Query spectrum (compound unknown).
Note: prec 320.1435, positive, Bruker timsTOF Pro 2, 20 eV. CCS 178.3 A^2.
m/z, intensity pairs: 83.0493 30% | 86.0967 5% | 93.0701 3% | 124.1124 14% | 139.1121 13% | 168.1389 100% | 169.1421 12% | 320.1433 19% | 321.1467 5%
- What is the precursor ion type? [M+H]+
- neutral_monoisotopic_mass: 319.1354
- Report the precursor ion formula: C16H22N3O2S+
- Peak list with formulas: 168.1389 C10H18NO+, 124.1124 C8H14N+, 83.0493 C5H7O+
- m/z 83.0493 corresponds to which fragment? C5H7O+
- Fragment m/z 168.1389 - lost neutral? C6H4N2OS
- Which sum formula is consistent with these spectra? C16H21N3O2S
- Calc. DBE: 8
- Which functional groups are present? secondary amine; thiophene
- Elucidated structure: CC1(C)C(NCc2nc(-c3ccsc3)no2)C2CCCOC21
